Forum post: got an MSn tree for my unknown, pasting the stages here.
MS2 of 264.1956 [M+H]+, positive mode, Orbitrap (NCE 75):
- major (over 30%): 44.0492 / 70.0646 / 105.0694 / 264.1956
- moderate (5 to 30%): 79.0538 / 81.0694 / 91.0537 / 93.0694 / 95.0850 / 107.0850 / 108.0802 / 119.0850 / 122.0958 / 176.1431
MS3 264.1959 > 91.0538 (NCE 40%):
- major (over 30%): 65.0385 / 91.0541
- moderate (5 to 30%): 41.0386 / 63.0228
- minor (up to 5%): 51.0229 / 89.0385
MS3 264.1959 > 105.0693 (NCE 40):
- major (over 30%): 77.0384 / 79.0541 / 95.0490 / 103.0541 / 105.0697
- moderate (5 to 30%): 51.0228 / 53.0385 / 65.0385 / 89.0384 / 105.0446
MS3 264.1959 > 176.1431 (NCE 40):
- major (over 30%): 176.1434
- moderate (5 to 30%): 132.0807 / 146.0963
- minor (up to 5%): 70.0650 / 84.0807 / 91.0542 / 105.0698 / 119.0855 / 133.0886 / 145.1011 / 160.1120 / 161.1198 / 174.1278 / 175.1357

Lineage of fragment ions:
C16H26NO2+ -(C9H19NO2)-> C7H7+
C16H26NO2+ -(C8H17NO2)-> C8H9+
C16H26NO2+ -(C4H8O2)-> C12H18N+
{"formula": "C16H25NO2", "class": "Organoheterocyclic compounds / Indoles and derivatives", "smiles": "CC(C)C1C2OC(=O)C1C1CCC3CN(C)C2C31C", "name": "Dendrobine", "main_family": "Orchidaceae"}
